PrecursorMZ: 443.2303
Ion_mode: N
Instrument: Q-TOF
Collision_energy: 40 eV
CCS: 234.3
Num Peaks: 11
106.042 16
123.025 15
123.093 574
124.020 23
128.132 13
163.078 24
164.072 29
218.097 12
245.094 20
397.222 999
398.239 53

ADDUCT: [M+HCOO]-
FORMULA: C22H30N4O3
NEUTRAL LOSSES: CH2O2 (formic acid from the adduct) to 397.222
GROUPS: amide, benzene ring, piperidine, pyrazole
SMILES: CCOc1ccc(C(=O)N2CCC(NC(=O)c3cnn(CC(C)C)c3)CC2)cc1
NAME: N-[1-(4-ethoxybenzoyl)piperidin-4-yl]-1-(2-methylpropyl)-1H-pyrazole-4-carboxamide
